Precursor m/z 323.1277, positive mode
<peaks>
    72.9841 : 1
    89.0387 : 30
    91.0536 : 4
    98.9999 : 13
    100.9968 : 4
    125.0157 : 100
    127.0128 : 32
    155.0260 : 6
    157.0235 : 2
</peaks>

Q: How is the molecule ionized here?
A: [M+H]+
Q: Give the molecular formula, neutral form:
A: C15H19ClN4O2
Q: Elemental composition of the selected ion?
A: C15H20ClN4O2+
Q: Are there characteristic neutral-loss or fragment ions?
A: 125.0157 = chlorobenzyl, 91.0536 = benzyl/tropylium
Q: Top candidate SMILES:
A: COc1cc(Cl)ccc1CN1CC(OC)C(c2c[nH]nn2)C1
Q: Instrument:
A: Bruker timsTOF Pro 2
Q: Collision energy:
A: 60 eV
Q: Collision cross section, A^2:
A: 173.0
